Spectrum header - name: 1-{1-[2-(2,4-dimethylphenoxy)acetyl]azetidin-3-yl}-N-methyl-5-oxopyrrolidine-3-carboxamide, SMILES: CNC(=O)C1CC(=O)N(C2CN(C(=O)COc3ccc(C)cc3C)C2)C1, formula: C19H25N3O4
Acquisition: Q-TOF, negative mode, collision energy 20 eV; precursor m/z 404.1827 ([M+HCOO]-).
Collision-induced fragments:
404.182(15%); 368.119(9%); 358.177(24%); 112.041(100%)
